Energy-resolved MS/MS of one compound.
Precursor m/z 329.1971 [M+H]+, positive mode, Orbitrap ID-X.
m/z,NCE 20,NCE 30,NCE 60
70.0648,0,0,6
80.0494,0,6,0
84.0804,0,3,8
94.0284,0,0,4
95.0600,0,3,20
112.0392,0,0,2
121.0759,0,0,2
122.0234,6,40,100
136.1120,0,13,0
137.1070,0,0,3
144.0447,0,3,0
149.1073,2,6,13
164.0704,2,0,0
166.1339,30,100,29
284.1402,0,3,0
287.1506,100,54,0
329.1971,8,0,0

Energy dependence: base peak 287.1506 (C15H19N4O2+) at low CE -> 122.0234 (C6H4NO2+) at high CE.
Question: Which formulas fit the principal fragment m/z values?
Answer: 287.1506 C15H19N4O2+; 166.1339 C9H16N3+; 149.1073 C9H13N2+; 136.1120 C9H14N+; 122.0234 C6H4NO2+; 95.0600 C5H7N2+
Question: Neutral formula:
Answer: C18H24N4O2
Question: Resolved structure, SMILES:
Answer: CC(C)Oc1ccc(C(=O)N2CCCC(c3cnn(C)c3)C2)cn1
